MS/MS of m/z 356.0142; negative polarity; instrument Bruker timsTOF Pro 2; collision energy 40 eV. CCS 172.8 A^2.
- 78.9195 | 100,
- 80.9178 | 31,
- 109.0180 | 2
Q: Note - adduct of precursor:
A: [M-H]-
Q: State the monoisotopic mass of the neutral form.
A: 357.0212
Q: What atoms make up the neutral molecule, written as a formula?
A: C14H16BrNO5
Q: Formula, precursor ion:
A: C14H15BrNO5-
Q: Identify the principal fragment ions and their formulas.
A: 78.9195 Br-
Q: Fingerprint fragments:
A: 78.9195 = bromide
Q: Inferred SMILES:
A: COc1cc(CNC(=O)C2CC2C(=O)O)cc(Br)c1OC
Q: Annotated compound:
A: 2-{[(3-bromo-4,5-dimethoxyphenyl)methyl]carbamoyl}cyclopropane-1-carboxylic acid
